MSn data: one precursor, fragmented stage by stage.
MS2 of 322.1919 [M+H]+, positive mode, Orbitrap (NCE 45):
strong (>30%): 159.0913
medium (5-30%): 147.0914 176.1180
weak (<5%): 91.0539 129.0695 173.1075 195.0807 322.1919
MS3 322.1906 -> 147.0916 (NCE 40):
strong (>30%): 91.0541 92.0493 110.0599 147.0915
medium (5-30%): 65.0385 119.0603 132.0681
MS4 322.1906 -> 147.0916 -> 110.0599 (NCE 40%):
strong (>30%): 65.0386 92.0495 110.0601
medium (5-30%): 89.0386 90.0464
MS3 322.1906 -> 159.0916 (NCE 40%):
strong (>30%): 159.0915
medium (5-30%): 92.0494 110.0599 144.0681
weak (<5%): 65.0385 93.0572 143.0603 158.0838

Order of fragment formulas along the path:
C20H24N3O+ -(C11H13NO)-> C9H11N2+
C20H24N3O+ -(C10H13NO)-> C10H11N2+
Q: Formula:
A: C20H23N3O
Q: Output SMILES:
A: c1cccc(CCCC(=O)NCCc2cn3cccc(C)c3n2)c1
